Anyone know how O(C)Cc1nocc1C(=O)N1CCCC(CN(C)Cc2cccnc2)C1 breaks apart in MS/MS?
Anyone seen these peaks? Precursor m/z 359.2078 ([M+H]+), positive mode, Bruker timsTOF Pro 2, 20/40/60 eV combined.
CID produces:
92.050,43 "C6H6N+";
94.065,33 "C6H8N+";
96.081,8 "C6H10N+";
98.097,3 "C6H12N+";
108.081,3 "C7H10N+";
110.024,4 "C5H4NO2+";
110.097,3 "C7H12N+";
135.092,19 "C8H11N2+";
138.092,10 "C8H12NO+";
140.035,5 "C6H6NO3+";
175.123,6 "C11H15N2+";
205.097,3 "C11H13N2O2+";
235.108,5 "C12H15N2O3+";
266.150,9 "C13H20N3O3+";
327.181,4 "C18H23N4O2+";
359.208,100 "C19H27N4O3+"
CCS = 182.2
